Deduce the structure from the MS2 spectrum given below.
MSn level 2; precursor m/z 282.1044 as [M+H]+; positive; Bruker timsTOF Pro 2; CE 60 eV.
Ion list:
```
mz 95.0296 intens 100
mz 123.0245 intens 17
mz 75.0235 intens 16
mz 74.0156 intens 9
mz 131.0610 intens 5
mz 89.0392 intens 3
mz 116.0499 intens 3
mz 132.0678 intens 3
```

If [M+H]+ is correct, the neutral compound is 282.1044 - 1.0073 = 281.0971 Da.
Mass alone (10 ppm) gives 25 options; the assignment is C16H12FN3O, error +2.4 ppm, RDBE 12.
Given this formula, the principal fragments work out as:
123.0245 C7H4FO+, loss of C9H9N3
95.0296 C6H4F+, loss of C10H9N3O
Which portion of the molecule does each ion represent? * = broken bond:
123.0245 *C(=O)c1cccc(F)c1
95.0296 *c1cccc(F)c1
Structure: O=C(Nc1ccc(-c2cc[nH]n2)cc1)c1cccc(F)c1 (C16H12FN3O).
